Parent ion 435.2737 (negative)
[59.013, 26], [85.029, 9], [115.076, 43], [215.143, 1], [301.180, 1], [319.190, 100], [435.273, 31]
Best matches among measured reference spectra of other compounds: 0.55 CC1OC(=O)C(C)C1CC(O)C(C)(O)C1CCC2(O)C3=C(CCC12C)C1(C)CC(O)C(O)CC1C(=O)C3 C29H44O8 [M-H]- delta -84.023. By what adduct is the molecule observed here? [M-H]-. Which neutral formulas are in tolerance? C22H32N10 (-0.4 ppm), C23H39F3O4 (+2.1 ppm), C21H36N6O4 (+2.7 ppm), C19H33FN10O (-3.0 ppm), C25H40O6 (-3.5 ppm); 21 CHNOPSFCl formulas within 5 ppm. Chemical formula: C25H40O6. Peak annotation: 319.190 C19H27O4-, 115.076 C6H11O2-, 85.029 C4H5O2-, 59.013 C2H3O2-. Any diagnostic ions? 59.013 = acetate or sugar cross-ring ion. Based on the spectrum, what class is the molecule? Medium-chain hydroxy acids and derivatives. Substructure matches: carboxylic acid; ester; alcohol. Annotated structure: CCC(C)(C)C(=O)OC1CC(C)C=C2C=CC(C)C(CCC(O)CC(O)CC(=O)O)C21. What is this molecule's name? Simvastatin acid. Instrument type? Orbitrap ID-X. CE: NCE 20%.
